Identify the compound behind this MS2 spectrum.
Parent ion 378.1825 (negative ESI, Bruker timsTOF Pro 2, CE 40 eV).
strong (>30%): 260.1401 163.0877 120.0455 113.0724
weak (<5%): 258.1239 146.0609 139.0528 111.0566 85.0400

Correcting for [M-H]-, the parent compound comes out at 378.1825 + 1.0073 = 379.1898 Da.
For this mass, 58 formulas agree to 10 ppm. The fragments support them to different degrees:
C22H25N3O3 +0.5 ppm, 100%
C15H25N9OS -1.3 ppm, 100%
C12H23F2N9O3 +1.5 ppm, 100%
C19H26FN3O4 -2.5 ppm, 100%
Result: C22H25N3O3 (+0.5 ppm, RDBE 12). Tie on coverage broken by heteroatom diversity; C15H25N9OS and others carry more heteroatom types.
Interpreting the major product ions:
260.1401 C14H18N3O2-, loss of C8H6O
163.0877 C9H11N2O-, loss of C13H13NO2
120.0455 C7H6NO-, loss of C15H18N2O2
113.0724 C5H9N2O-, loss of C17H15NO2
Likely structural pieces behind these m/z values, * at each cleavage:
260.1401 *N1CCCC1C(=O)NCCNC(=O)c1ccccc1
163.0877 *NCCNC(=O)c1ccccc1
120.0455 *NC(=O)c1ccccc1
113.0724 *NC(=O)C1CCCN1*
Answer: N-(2-{[1-(2-phenylacetyl)pyrrolidin-2-yl]formamido}ethyl)benzamide; C22H25N3O3; O=C(NCCNC(=O)C1CCCN1C(=O)Cc1ccccc1)c1ccccc1
Can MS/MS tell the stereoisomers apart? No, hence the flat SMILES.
